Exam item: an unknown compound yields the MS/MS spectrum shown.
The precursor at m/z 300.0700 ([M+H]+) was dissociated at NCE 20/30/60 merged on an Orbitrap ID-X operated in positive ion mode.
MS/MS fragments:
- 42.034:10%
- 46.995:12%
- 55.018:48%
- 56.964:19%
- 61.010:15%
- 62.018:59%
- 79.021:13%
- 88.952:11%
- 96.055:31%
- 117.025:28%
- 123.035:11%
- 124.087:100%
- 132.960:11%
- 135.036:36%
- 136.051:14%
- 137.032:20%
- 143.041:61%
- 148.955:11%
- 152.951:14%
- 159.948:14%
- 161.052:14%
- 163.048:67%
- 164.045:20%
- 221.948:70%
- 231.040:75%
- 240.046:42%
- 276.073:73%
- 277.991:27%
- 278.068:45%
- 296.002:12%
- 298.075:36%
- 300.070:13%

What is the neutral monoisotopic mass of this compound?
299.0630
Identify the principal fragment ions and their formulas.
42.034 C2H4N+
Best-fit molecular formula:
C11H8F3N5O2
Annotated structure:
CC(c1nc(-c2ccon2)no1)n1ccc(C(F)(F)F)n1
